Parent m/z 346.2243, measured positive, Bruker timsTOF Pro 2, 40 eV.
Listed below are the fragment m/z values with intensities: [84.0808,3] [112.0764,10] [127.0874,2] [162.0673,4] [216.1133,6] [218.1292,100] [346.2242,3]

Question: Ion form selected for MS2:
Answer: [M+H]+
Question: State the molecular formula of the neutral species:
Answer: C18H27N5O2
Question: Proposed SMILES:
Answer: NC(=O)C1CCN(C(=O)NCc2ccnc(N3CCCCC3)c2)CC1
